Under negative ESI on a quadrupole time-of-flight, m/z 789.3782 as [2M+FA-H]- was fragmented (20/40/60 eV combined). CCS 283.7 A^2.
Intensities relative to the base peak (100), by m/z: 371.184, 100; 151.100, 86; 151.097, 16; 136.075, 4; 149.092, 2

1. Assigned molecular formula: C18H24N6O3
2. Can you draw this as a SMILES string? COc1ccc(C2OCCC2NC(=O)Nc2cc(C)nnc2N(C)C)cn1
